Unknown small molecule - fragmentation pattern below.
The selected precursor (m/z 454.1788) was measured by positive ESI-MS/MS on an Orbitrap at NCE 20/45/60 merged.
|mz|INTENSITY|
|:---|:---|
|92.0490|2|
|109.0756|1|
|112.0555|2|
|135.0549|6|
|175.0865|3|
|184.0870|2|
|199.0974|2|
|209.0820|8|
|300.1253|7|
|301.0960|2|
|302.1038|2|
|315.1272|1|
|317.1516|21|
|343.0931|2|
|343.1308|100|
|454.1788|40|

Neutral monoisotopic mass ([M+H]+): 454.1788 - 1.0073 = 453.1715 Da
Entry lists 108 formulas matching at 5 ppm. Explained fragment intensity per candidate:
C25H20FN7O +0.4 ppm, 98%
C21H25F2N3O6 +0.8 ppm, 99%
C19H27F4N3O3S +1.3 ppm, 99%
Both C25H20FN7O and C21H25F2N3O6 account for the product ions equally. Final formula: C25H20FN7O (+0.4 ppm, RDBE 19).
The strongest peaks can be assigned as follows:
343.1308 C19H15N6O+, loss of C6H6FN
209.0820 C12H9N4+, loss of C13H12FN3O
135.0549 C7H7N2O+, loss of C18H14FN5
Observed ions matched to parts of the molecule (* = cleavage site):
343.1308 *C(=O)Nc1cccc(Nc2ncnc3cc(-c4cnn(C)c4)ccc23)c1
209.0820 *c1ncnc2cc(-c3cnn(C)c3)ccc12
The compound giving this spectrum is SP-96, C25H20FN7O, SMILES n1(C)cc(-c2ccc3c(Nc4cccc(NC(=O)Nc5cccc(F)c5)c4)ncnc3c2)cn1.
